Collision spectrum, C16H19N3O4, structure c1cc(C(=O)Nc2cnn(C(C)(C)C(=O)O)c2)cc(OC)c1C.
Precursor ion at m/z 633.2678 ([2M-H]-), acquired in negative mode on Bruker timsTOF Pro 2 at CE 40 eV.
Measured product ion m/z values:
Strong: m/z 272.141 [C15H18N3O2-] 316.130 [C16H18N3O4-]
Medium: m/z 245.130
Weak: m/z 230.093 [C12H12N3O2-]
